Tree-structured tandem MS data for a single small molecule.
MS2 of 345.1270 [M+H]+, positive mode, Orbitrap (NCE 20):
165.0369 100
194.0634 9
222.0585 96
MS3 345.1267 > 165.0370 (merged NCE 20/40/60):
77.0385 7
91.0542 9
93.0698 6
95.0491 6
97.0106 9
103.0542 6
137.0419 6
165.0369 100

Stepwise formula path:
C18H21N2O3S+ -(C9H12N2O2)-> C9H9OS+
{"formula": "C18H20N2O3S", "smiles": "COc1cccc(NC(=O)CNC(=O)c2cc3c(s2)CCCC3)c1"}
